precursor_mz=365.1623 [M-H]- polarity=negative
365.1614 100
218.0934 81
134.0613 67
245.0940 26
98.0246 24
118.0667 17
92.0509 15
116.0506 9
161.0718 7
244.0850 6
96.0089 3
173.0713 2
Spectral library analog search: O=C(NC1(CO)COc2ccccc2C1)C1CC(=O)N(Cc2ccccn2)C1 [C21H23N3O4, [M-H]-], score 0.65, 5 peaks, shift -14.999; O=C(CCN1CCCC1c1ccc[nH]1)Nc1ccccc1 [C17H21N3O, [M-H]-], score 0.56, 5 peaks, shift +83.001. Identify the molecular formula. C20H22N4O3. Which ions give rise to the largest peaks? 245.0940 C13H13N2O3-; 218.0934 C11H12N3O2-; 134.0613 C8H8NO-. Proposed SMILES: CC(=O)Nc1ccc(CNC(=O)C2CC(=O)N(C)C2c2cccnc2)cc1. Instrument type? Bruker timsTOF Pro 2. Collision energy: stepped 20/40/60 eV. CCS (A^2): 197.4.
